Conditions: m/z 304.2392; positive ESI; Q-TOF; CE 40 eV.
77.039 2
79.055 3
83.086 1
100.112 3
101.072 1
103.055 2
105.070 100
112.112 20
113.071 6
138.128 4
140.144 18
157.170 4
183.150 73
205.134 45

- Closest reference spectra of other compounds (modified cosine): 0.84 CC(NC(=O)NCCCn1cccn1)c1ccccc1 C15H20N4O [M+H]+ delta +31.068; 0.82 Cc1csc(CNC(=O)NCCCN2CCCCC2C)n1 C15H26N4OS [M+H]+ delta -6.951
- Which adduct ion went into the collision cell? [M+H]+
- Top-ranked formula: C18H29N3O
- Exercise: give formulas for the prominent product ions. 205.134 C12H17N2O+, 183.150 C10H19N2O+, 105.070 C8H9+
- Elucidated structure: Cc1cccc(CNC(=O)NCCCN2CCCC(C)C2)c1
